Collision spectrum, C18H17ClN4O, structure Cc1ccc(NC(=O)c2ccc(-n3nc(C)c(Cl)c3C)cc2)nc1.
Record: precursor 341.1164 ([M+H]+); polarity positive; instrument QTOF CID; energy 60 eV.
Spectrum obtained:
164.027 <100.0>  169.077 <75.4>  128.050 <62.8>  170.084 <52.7>  129.058 <49.4>  205.050 <39.5>  101.039 <29.5>  102.046 <29.5>  92.050 <26.5>  155.061 <26.3>  233.048 <22.2>  203.038 <21.4>  137.016 <17.8>  115.054 <16.4>
CCS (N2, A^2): 189.0
